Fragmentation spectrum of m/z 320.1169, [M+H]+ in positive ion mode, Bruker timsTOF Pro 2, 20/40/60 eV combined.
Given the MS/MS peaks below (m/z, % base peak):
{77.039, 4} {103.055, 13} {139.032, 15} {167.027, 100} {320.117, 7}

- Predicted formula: C16H18ClN3O2
- Structure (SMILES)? Cc1noc(C2CCN(C(=O)c3cc(C)c(C)cc3Cl)C2)n1
